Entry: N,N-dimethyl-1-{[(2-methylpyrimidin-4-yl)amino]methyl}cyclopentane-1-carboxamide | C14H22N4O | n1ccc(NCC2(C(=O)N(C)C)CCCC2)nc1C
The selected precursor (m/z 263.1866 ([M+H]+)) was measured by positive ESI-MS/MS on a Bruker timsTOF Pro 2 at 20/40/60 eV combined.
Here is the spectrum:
(69.045, 23)|(72.045, 61)|(79.055, 59)|(81.045, 76)|(81.070, 79)|(93.045, 25)|(95.061, 22)|(110.072, 271)|(122.072, 977)|(136.051, 24)|(154.123, 82)|(190.134, 541)|(218.129, 999)|(263.187, 540)
